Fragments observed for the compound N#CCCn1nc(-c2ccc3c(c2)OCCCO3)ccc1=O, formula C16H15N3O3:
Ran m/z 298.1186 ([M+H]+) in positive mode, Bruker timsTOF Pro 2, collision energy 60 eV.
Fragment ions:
# LARGE (30-100%)
147.0559; 131.0613
# MEDIUM (5-30%)
204.0537; 187.0505; 176.0583; 175.0511; 161.0711; 159.0560; 134.0483; 119.0610; 108.0453; 107.0134; 104.0508; 103.0547; 91.0549; 77.0395
